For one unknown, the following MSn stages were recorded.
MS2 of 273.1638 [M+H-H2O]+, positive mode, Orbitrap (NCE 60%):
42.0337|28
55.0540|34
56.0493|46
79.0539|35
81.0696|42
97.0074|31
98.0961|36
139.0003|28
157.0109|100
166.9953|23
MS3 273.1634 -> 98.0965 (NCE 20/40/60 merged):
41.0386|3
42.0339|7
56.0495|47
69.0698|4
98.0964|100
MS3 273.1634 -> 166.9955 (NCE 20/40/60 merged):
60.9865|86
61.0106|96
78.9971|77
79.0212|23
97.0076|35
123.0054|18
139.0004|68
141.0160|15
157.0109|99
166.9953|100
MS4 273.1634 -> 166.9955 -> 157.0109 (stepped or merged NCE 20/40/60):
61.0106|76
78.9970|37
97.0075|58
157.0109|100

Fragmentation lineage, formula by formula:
C13H25N2O2S+ -(C7H13NO2S)-> C6H12N+
- What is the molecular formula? C13H26N2O3S
- Resolved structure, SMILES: C1CCC(O)(CN(C)S(=O)(=O)N2CCC(C)CC2)C1
